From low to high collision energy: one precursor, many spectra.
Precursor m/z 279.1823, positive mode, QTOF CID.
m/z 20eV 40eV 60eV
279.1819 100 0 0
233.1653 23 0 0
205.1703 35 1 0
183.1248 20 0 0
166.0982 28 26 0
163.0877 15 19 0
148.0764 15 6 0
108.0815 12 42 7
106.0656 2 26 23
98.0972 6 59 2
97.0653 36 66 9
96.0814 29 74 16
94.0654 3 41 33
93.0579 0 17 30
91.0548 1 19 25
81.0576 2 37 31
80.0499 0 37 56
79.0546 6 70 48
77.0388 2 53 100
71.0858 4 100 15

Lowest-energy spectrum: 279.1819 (C14H23N4O2+) on top. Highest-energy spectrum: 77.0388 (C6H5+) on top.
{"adduct": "[M+H]+", "fragments": "183.1248 C8H15N4O+, 166.0982 C8H12N3O+, 108.0815 C7H10N+, 106.0656 C7H8N+, 98.0972 C6H12N+, 97.0653 C6H9O+, 96.0814 C6H10N+, 94.0654 C6H8N+", "formula": "C14H22N4O2", "smiles": "C=CC1OCCC1NC(=O)c1cn(CCC(C)C)nn1", "name": "rac-N-[(2R,3S)-2-ethenyloxolan-3-yl]-1-(3-methylbutyl)-1H-1,2,3-triazole-4-carboxamide"}
